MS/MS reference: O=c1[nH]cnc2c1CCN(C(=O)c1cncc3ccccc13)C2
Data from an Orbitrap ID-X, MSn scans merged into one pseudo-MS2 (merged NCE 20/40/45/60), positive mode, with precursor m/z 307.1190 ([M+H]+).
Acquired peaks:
strong (>30%): 130.0651 [C9H8N+] 146.0600 156.0443 [C10H6NO+] 158.0600 [C10H8NO+] 307.1189 [C17H15N4O2+]
medium (5-30%): 91.0542 95.0491 103.0541 117.0573 118.0651 128.0494 [C9H6N+] 185.0710 [C11H9N2O+]
